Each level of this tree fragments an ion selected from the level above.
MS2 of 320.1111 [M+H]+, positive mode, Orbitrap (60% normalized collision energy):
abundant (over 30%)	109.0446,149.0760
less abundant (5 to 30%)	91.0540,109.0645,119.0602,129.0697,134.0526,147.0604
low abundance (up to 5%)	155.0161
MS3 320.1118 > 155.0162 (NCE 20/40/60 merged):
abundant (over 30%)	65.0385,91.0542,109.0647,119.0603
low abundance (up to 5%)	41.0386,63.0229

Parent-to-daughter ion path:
C17H19FNO2S+ -(C10H12FN)-> C7H7O2S+
Question: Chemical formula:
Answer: C17H18FNO2S
Question: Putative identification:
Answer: Ro 67-7476
Question: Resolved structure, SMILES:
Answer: Cc1ccc(S(=O)(=O)N2CCCC2c2ccc(F)cc2)cc1
